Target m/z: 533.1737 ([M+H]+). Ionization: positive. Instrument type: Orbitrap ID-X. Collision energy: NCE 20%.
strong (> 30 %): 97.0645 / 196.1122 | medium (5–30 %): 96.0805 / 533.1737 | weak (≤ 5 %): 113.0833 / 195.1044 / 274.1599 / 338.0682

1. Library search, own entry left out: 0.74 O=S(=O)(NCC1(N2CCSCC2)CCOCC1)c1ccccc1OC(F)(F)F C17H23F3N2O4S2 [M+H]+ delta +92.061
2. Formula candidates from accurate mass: C13H34ClFN8O7S2 (0.0 ppm), C31H30Cl2N2O2 (-3.8 ppm), C27H27F3N2O4S (+3.9 ppm); 276 CHNOPSFCl formulas within 5 ppm
3. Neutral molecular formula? C27H27F3N2O4S
4. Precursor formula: C27H28F3N2O4S+
5. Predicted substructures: alcohol, aniline nitrogen, sulfonamide, benzene ring, trifluoromethyl
6. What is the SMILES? O=S(=O)(NC1CCCC(N2c3ccccc3CCc3ccccc32)C1O)c1ccc(OC(F)(F)F)cc1
7. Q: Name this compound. SMAP-2
